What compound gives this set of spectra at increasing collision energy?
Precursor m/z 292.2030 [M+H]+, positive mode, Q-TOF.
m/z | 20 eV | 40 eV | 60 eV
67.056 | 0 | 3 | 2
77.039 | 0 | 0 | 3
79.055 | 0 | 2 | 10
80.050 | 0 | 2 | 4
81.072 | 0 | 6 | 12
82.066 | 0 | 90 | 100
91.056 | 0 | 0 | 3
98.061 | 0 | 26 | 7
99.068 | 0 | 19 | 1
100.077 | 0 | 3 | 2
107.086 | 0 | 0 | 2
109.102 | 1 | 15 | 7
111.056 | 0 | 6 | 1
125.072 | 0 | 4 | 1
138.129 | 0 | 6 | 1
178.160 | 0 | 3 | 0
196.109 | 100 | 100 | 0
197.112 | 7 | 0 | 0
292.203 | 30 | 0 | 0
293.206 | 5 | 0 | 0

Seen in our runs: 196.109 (C9H14N3O2+) tops the low-energy scan, 82.066 (C5H8N+) tops the high-energy scan.
Q: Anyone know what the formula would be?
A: C16H25N3O2
Q: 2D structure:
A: Cn1cc(OC2CN(CCC3=CCCCC3)CC2O)cn1
